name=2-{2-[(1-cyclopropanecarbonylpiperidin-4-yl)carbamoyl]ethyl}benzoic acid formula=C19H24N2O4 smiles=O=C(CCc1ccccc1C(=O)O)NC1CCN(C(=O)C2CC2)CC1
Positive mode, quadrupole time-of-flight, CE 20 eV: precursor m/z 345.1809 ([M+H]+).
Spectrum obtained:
152.108:999 345.182:175 169.134:141 327.172:123 84.082:100 177.055:26
